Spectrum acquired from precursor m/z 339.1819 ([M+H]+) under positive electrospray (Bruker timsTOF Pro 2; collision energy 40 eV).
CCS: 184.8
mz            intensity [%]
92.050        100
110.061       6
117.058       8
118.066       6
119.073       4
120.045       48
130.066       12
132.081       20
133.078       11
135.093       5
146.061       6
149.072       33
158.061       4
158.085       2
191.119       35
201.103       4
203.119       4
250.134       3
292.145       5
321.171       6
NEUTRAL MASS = 338.1743
FORMULA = C19H22N4O2
FRAGMENTS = 191.119 C11H15N2O+; 120.045 C7H6NO+; 92.050 C6H6N+
SMILES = CCN1C(=O)CC(CNC(=O)c2cccc(C)n2)C1c1cccnc1
